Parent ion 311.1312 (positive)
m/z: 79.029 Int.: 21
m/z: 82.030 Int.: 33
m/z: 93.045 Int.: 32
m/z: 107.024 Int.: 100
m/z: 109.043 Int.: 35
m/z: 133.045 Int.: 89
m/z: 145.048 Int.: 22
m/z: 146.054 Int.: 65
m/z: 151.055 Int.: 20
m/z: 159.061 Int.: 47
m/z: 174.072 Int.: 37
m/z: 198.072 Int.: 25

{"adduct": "[M+H]+", "neutral_mass": "310.1230", "formula": "C17H15FN4O", "groups": "benzene ring, pyrimidine, aryl fluoride", "smiles": "Cc1noc2ncnc(N3CC=C(c4ccccc4F)CC3)c12", "instrument": "Bruker timsTOF Pro 2", "collision_energy": "60 eV"}
